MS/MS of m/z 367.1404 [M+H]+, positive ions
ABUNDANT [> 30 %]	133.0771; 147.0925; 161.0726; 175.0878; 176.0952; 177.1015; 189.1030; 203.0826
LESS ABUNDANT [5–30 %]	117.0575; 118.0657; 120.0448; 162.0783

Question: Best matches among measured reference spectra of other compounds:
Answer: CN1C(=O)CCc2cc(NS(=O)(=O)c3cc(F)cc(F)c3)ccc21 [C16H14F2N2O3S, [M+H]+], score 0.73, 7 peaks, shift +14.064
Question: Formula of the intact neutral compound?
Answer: C19H18N4O4
Question: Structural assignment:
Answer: CN1C(=O)CCc2cc(NC(=O)CCc3nc(-c4ccco4)no3)ccc21
Question: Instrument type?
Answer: Bruker timsTOF Pro 2
Question: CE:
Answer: 60 eV
Question: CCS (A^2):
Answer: 193.5
